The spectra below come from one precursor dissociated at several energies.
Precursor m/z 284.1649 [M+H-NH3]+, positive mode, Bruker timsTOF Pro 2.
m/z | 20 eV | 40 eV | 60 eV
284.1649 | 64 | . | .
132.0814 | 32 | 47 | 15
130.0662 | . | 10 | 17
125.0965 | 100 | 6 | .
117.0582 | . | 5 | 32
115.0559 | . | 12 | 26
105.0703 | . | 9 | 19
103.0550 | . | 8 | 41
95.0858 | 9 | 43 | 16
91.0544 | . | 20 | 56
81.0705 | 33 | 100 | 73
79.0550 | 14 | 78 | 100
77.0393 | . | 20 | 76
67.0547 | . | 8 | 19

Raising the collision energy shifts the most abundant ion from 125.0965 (C8H13O+) to 79.0550 (C6H7+).
fragments: 132.0814 C9H10N+; 130.0662 C9H8N+; 125.0965 C8H13O+; 117.0582 C8H7N+; 115.0559 C9H7+; 105.0703 C8H9+; 103.0550 C8H7+; 95.0858 C7H11+
formula: C18H24N2O2
smiles: NC1c2ccccc2CC1NC(=O)C1(C2CC2)CCOCC1
